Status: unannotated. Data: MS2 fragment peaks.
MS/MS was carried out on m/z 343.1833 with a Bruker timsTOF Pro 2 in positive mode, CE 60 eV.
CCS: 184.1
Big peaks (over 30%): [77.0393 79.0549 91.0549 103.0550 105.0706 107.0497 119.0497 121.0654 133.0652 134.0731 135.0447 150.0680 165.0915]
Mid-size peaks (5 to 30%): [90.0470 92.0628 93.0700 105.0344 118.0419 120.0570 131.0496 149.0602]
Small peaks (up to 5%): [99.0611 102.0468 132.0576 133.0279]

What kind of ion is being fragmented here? [M+H]+. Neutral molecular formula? C17H24F2N2O3. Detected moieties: methoxy, urea, benzene ring. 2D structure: COc1ccc(C(C)NC(=O)NC2CCC(F)(F)CC2)cc1OC. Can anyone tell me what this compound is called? 1-(4,4-difluorocyclohexyl)-3-[1-(3,4-dimethoxyphenyl)ethyl]urea.
